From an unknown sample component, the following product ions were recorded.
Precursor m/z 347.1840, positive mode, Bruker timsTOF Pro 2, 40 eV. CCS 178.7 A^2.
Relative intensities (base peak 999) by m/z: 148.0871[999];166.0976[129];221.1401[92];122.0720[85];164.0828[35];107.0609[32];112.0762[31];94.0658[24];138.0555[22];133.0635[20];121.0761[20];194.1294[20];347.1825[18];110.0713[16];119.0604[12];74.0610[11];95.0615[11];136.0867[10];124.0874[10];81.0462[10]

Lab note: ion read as [M+H]+, so M = 347.1840 - 1.0073 = 346.1767 Da.
Formula: C16H22N6O3, +4.0 ppm, RDBE 9 (one of 48 candidates at 10 ppm).
Explaining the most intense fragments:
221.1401 C11H17N4O+, loss of C5H6N2O2
166.0976 C8H12N3O+, loss of C8H11N3O2
164.0828 C8H10N3O+, loss of C8H13N3O2
148.0871 C8H10N3+, loss of C8H13N3O3
122.0720 C6H8N3+, loss of C10H15N3O3
112.0762 C6H10NO+, loss of C10H13N5O2
107.0609 C6H7N2+, loss of C10H16N4O3
Annotated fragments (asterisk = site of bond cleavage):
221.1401 *CN1CCOC(CN(C)c2cccnn2)C1
148.0871 *CC(*)CN(C)c1cccnn1
122.0720 *CN(C)c1cccnn1
112.0762 *CC1CN(C*)CCO1
Everything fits 2-(2-{[methyl(pyridazin-3-yl)amino]methyl}morpholin-4-yl)-N-(5-methyl-1,2-oxazol-3-yl)acetamide, C16H22N6O3, SMILES Cc1cc(NC(=O)CN2CCOC(CN(C)c3cccnn3)C2)no1.
